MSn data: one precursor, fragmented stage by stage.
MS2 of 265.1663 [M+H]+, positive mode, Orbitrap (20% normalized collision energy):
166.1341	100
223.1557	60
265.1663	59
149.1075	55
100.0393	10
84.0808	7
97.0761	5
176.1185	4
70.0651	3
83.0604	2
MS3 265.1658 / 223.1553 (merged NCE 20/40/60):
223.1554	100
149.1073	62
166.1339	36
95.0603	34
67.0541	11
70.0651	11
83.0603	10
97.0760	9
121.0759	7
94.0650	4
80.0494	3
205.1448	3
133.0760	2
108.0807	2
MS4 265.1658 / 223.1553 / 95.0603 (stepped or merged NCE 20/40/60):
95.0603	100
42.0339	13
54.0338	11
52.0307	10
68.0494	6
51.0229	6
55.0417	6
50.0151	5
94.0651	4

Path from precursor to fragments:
C13H21N4O2+, minus C2H2O gives C11H19N4O+, minus C6H12N2O gives C5H7N2+
Formula: C13H20N4O2
Smiles: CC(=O)NCC(=O)N1CCCCC1c1ccnn1C
